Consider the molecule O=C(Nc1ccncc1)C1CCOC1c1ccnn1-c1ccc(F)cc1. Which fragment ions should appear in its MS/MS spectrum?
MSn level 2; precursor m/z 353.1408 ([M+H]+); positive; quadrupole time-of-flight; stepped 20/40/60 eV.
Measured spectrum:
95.061 5
121.041 100
233.109 22
353.142 25
CCS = 182.1
